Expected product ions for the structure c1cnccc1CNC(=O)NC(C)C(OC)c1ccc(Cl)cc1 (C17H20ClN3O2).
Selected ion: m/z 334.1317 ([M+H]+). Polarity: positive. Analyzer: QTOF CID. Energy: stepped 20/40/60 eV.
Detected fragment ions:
80.0501: 0.19 / 93.0579: 0.32 / 107.0609: 0.22 / 116.0624: 0.20 / 135.0557: 0.97 / 168.0579: 0.62 / 302.1063: 0.20 / 334.1325: 1.00
